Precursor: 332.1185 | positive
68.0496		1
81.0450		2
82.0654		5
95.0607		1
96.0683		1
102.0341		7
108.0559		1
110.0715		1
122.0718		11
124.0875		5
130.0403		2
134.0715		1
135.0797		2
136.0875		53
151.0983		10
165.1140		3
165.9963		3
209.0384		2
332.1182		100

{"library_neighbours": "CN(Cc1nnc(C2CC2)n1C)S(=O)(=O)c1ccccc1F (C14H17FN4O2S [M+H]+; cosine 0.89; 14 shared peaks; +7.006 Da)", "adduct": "[M+H]+", "candidate_formulas": "C9H23Cl2N7S (-0.1 ppm), C20H14FN3O (-2.6 ppm), C15H17N5O2S (+2.8 ppm), C10H18ClN9S (+5.4 ppm); 59 CHNOPSFCl formulas within 10 ppm", "formula": "C15H17N5O2S", "fragments": "151.0983 C7H11N4+; 136.0875 C7H10N3+; 122.0718 C6H8N3+", "groups": "nitrile; sulfonamide; benzene ring", "smiles": "CN(Cc1nnc(C2CC2)n1C)S(=O)(=O)c1ccccc1C#N", "instrument": "Bruker timsTOF Pro 2", "collision_energy": "20/40/60 eV combined", "ccs": "169.6"}
